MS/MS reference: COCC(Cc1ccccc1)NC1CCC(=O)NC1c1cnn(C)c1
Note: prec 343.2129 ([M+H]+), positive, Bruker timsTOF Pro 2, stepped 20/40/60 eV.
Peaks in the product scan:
91.055 (100) <C7H7+>
95.061 (10) <C5H7N2+>
115.055 (11) <C9H7+>
117.070 (72) <C9H9+>
124.087 (7) <C6H10N3+>
136.088 (7) <C7H10N3+>
147.082 (4) <C10H11O+>
148.087 (4) <C8H10N3+>
150.103 (9) <C8H12N3+>
178.098 (63) <C9H12N3O+>
190.098 (5) <C10H12N3O+>
272.177 (5) <C16H22N3O+>
284.177 (16) <C17H22N3O+>
294.161 (80) <C18H20N3O+>
326.187 (61) <C19H24N3O2+>
343.213 (80) <C19H27N4O2+>
CCS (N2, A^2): 181.2
